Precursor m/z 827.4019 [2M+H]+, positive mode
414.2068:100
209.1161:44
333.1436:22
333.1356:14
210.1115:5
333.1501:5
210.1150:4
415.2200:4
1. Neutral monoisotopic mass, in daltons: 413.1976
2. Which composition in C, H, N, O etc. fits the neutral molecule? C20H24FN7O2
3. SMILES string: CC(C)C(NC(=O)NC1CCC(c2ccc(F)cc2)C1)c1nc(-c2nnc[nH]2)no1
4. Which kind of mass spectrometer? Bruker timsTOF Pro 2
5. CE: 20 eV
6. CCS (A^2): 280.3
